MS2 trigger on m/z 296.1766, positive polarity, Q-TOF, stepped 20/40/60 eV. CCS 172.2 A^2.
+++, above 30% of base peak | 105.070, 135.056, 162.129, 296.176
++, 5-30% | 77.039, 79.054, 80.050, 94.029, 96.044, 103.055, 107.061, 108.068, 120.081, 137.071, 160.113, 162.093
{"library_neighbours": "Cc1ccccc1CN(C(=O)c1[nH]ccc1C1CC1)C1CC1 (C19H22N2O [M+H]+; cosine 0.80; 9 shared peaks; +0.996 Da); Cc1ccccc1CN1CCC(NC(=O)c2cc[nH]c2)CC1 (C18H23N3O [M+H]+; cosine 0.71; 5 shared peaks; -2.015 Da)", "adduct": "[M+H]+", "candidate_formulas": "C10H23ClFN7 (+1.9 ppm), C16H26NO2P (-2.7 ppm), C18H21N3O (+2.9 ppm), C14H27ClFNO2 (-7.2 ppm), C11H18FN9 (+8.1 ppm); 14 CHNOPSFCl formulas within 10 ppm", "formula": "C18H21N3O", "diagnostic_ions": "77.039 = phenyl", "smiles": "Cc1cccc(CN(C(=O)c2cnc(C)nc2C)C2CC2)c1"}
